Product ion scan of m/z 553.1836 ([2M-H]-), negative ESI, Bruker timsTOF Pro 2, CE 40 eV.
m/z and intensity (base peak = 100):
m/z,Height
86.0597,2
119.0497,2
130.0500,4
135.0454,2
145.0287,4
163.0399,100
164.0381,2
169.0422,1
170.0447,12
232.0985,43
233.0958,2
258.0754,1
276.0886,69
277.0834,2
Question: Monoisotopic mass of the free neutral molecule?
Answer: 277.0950
Question: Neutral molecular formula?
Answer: C14H15NO5
Question: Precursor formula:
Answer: C28H29N2O10-
Question: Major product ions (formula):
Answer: 276.0886 C14H14NO5-; 232.0985 C13H14NO3-; 170.0447 C7H8NO4-; 145.0287 C9H5O2-; 130.0500 C5H8NO3-
Question: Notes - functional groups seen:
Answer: carboxylic acid; amide; benzene ring; morpholine
Question: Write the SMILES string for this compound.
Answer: O=C(O)C1COCCN1C(=O)C1Cc2ccccc2O1
